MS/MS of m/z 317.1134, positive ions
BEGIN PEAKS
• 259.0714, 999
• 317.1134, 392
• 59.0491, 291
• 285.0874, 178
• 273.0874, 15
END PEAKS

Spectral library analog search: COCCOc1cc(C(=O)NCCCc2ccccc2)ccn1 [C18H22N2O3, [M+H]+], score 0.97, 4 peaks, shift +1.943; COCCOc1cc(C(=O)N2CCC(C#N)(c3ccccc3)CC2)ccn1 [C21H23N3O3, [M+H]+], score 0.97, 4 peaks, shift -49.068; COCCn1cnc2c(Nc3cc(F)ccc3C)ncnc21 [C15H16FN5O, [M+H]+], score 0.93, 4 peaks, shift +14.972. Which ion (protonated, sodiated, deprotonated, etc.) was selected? [M+H]+. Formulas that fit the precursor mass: C16H16N2O5 (+0.6 ppm), C14H18F2N2O2S (+1.3 ppm), C9H22ClN4O4P (-1.9 ppm), C11H19F3N2O3S (-2.3 ppm), C12H20F3O4P (+3.1 ppm); 30 CHNOPSFCl formulas within 5 ppm. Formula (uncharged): C16H16N2O5. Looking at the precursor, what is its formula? C16H17N2O5+. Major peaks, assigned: 285.0874 C15H13N2O4+, 259.0714 C13H11N2O4+, 59.0491 C3H7O+. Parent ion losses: CH4O (methanol) to 285.0874. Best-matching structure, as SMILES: COCCOc1cc(C(=O)Nc2ccc3c(c2)OCO3)ccn1. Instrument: Orbitrap ID-X. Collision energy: 20% (normalized).
